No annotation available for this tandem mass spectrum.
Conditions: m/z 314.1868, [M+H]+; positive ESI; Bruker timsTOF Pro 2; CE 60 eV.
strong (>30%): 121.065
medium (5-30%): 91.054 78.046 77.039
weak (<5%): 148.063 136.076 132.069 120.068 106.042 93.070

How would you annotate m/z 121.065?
C8H9O+
Neutral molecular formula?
C18H23N3O2
Annotation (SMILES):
COc1ccc(Cc2noc(CC3CC4CCC(C3)N4)n2)cc1
